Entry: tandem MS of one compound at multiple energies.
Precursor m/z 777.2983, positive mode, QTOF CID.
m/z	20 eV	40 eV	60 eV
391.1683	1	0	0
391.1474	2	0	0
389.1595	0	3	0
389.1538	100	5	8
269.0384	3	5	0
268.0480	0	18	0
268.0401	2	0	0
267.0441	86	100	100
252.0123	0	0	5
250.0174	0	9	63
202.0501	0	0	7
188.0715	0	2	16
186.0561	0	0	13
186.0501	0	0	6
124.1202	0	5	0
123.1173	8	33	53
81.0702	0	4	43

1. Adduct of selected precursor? [2M+H]+
2. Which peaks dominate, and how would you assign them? 250.0174 C11H8NO4S+; 188.0715 C11H10NO2+; 186.0561 C11H8NO2+; 123.1173 C9H15+; 81.0702 C6H9+
3. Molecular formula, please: C20H24N2O4S
4. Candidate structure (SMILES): CC(NS(=O)(=O)c1ccc(NC(=O)c2ccco2)cc1)C1CC2CCC1C2
